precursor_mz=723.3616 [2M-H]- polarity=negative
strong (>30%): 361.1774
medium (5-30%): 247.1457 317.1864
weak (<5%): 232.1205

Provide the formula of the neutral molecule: C19H26N2O5
Write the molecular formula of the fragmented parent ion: C38H51N4O10-
Fragment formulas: 361.1774 C19H25N2O5-, 317.1864 C18H25N2O3-, 247.1457 C14H19N2O2-
What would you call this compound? 2-[(3-cyclohexaneamido-4-methoxyphenyl)carbamoyl]-2,2-dimethylacetic acid
Structure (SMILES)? COc1ccc(NC(=O)C(C)(C)C(=O)O)cc1NC(=O)C1CCCCC1
Which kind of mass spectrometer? Bruker timsTOF Pro 2
Collision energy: 20 eV
CCS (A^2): 263.5
